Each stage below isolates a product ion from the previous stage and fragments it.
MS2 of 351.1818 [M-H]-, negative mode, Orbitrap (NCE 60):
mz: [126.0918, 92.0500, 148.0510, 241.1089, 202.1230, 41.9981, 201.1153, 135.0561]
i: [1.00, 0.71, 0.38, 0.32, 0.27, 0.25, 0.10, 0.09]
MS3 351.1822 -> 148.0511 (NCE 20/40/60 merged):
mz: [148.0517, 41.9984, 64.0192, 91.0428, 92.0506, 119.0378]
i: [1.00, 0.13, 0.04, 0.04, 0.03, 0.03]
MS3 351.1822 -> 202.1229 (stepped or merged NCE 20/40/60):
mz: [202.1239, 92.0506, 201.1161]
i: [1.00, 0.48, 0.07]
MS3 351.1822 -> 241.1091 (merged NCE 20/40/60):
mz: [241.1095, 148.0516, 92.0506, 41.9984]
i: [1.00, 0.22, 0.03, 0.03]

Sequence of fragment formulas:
C20H23N4O2- -(C13H17NO)-> C7H6N3O-
C20H23N4O2- -(C7H7N3O)-> C13H16NO-
C20H23N4O2- -(C7H10O)-> C13H13N4O-
1. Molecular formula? C20H24N4O2
2. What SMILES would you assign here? O=C(Nc1cc2n(n1)CCC2)c1cccc(NC(=O)C2CCCCC2)c1
3. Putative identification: 3-cyclohexaneamido-N-{4H,5H,6H-pyrrolo[1,2-b]pyrazol-2-yl}benzamide
